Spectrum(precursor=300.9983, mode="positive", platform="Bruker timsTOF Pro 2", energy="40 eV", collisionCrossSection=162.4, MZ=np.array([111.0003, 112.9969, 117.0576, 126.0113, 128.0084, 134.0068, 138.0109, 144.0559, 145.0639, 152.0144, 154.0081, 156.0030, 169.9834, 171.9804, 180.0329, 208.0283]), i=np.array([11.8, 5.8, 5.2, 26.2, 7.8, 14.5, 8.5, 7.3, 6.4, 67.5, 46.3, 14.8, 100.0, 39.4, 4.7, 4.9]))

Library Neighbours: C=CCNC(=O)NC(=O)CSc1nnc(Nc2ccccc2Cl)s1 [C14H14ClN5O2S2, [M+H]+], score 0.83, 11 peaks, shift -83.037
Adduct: [M+H]+
Neutral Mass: 299.9906
Formula: C10H9ClN4OS2
Precursor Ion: C10H10ClN4OS2+
Smiles: NC(=O)CSc1nnc(Nc2ccccc2Cl)s1
